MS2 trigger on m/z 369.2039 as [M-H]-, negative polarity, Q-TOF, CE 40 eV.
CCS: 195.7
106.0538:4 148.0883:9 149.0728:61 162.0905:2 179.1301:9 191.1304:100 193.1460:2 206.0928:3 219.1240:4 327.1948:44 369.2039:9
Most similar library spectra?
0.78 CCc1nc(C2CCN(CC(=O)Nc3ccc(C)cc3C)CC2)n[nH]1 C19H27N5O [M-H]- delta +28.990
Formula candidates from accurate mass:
C19H26N6O2 (-1.5 ppm), C14H26F4N6O (+2.0 ppm), C16H27FN6O3 (-4.6 ppm), C13H28F2N6O4 (-7.7 ppm), C11H31ClN10S (-8.3 ppm); 50 CHNOPSFCl formulas within 10 ppm
Composition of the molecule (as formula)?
C19H26N6O2
Best-matching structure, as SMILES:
C1CC(c2n[nH]c(CC)n2)CCN1CC(=O)Nc1ccc(NC(C)=O)cc1
So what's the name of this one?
N-(4-acetamidophenyl)-2-[4-(5-ethyl-1H-1,2,4-triazol-3-yl)piperidin-1-yl]acetamide
